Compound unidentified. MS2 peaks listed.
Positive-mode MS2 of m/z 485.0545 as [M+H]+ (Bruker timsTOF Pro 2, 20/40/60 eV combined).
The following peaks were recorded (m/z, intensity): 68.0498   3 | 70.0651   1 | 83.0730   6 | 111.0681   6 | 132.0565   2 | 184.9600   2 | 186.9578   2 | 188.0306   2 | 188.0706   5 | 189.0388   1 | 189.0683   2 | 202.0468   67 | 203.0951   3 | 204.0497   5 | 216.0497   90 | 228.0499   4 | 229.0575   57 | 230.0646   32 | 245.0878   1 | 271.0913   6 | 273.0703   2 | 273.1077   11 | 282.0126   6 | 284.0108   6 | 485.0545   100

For [M+H]+ the neutral molecule weighs 485.0545 - 1.0073 = 484.0472.
Allowing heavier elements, C18H16BrF3N6O2 fits at +0.4 ppm (RDBE 12).
Reading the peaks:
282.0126 C12H13BrNO2+, loss of C6H4F3N5
273.1077 C10H12F3N6+, loss of C8H5BrO2
271.0913 C10H10F3N6+, loss of C8H7BrO2
230.0646 C8H7F3N5+, loss of C10H10BrNO2
216.0497 C7H5F3N5+, loss of C11H12BrNO2
204.0497 C6H5F3N5+, loss of C12H12BrNO2
188.0706 C11H10NO2+, loss of C7H7BrF3N5
83.0730 C5H9N+, loss of C13H8BrF3N5O2
68.0498 C4H6N+, loss of C14H11BrF3N5O2
Matched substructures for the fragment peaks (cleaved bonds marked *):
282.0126 *CCN(CC*)C(=O)COc1ccc(Br)cc1
273.1077 *N1CCN(c2cc(C(F)(F)F)nc3ncnn23)CC1
271.0913 *N1CCN(c2cc(C(F)(F)F)nc3ncnn23)CC1
204.0497 *N(*)c1cc(C(F)(F)F)nc2ncnn12
Correct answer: O=C(COc1ccc(Br)cc1)N1CCN(c2cc(C(F)(F)F)nc3ncnn23)CC1 with formula C18H16BrF3N6O2
